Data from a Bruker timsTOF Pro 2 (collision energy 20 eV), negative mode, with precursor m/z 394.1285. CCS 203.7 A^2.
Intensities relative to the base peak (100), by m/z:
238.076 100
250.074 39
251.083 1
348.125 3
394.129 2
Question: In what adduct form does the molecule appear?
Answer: [M+HCOO]-
Question: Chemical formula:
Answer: C16H20ClN5O2
Question: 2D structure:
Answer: Cc1noc(CCNC(=O)NC2CCN(c3ccc(Cl)cc3)C2)n1
